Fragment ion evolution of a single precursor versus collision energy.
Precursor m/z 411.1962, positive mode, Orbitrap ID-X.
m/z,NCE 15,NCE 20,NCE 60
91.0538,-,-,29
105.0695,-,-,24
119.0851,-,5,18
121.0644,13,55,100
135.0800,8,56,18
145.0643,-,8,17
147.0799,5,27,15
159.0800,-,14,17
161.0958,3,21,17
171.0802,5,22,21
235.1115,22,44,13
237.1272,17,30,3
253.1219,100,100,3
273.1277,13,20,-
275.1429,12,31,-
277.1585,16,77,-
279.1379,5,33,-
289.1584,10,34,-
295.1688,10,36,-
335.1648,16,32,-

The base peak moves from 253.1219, C17H17O2+, at the lowest energy to 121.0644, C8H9O+, at the highest.
Q: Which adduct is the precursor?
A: [M+H]+
Q: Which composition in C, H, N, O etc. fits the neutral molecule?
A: C22H28F2O5
Q: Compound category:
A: Hydroxysteroids
Q: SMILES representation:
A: CC1CC2C3CC(F)C4=CC(=O)C=CC4(C)C3(F)C(O)CC2(C)C1(O)C(=O)CO
